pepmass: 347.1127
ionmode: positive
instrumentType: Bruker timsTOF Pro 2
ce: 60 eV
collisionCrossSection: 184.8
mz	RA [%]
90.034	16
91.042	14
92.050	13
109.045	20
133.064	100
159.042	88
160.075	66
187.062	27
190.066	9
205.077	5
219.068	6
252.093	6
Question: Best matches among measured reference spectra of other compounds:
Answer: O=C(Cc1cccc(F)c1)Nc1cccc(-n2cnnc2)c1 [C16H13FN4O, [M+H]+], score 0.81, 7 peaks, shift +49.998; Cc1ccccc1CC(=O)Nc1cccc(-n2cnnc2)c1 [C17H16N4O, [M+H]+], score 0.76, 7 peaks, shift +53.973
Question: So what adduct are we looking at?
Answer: [M+H]+
Question: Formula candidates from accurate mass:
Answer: C17H13F3N4O (+3.7 ppm), C11H16ClFN8O2 (-4.2 ppm), C8H17ClF2N8O3 (-7.5 ppm), C9H21ClFN6O3P (-9.0 ppm); 90 CHNOPSFCl formulas within 10 ppm
Question: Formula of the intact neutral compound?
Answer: C17H13F3N4O
Question: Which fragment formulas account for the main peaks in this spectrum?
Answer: 187.062 C9H7N4O+; 159.042 C8H6F3+; 109.045 C7H6F+
Question: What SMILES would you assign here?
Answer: O=C(Cc1ccccc1C(F)(F)F)Nc1cccc(-n2cnnc2)c1
